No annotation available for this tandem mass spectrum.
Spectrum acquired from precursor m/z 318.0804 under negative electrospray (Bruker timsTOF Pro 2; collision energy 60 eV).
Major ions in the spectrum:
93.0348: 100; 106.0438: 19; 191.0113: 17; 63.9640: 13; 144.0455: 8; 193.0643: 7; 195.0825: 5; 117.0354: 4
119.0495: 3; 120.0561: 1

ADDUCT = [M-H]-
FORMULA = C16H17NO4S
SMILES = CC(C(N)=O)S(=O)(=O)Cc1ccccc1Oc1ccccc1
